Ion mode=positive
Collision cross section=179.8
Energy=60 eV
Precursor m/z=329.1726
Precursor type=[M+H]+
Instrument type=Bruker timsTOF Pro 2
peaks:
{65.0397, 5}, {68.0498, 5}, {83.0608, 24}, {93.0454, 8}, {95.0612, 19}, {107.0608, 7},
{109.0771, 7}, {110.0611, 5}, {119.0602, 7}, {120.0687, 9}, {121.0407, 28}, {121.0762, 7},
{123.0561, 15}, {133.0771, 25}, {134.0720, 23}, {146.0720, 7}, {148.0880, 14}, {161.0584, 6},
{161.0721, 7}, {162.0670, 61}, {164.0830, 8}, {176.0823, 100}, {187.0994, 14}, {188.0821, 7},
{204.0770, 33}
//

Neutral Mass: 328.1648
Formula: C16H20N6O2
Rdbe: 10
Name: 6-methyl-N-[(2R,3R)-1-methyl-2-(1-methyl-1H-imidazol-2-yl)-6-oxopiperidin-3-yl]pyridazine-3-carboxamide
Smiles: Cc1ccc(C(=O)NC2CCC(=O)N(C)C2c2nccn2C)nn1
